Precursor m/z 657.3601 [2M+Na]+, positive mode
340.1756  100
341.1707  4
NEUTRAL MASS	317.1852
FORMULA	C16H23N5O2
INSTRUMENT	Bruker timsTOF Pro 2
COLLISION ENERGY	20 eV
CCS	241.1
